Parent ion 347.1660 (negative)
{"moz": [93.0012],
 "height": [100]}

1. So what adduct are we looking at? [M+HCOO]-
2. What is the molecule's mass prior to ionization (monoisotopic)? 302.1664
3. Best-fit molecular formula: C14H26N2O3S
4. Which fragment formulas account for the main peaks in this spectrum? 93.0012 C2H5O2S-
5. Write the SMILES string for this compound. CS(=O)(=O)CCNC(=O)N1CCC2(CCCCC2)CC1
6. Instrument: Bruker timsTOF Pro 2
7. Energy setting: 40 eV
8. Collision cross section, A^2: 187.4
